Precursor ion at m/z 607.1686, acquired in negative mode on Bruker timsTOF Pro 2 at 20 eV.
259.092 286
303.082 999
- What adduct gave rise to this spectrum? [2M-H]-
- Deduce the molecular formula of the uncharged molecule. C15H16N2O3S
- SMILES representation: CC(C)c1ncc(C(=O)Nc2cccc(CC(=O)O)c2)s1
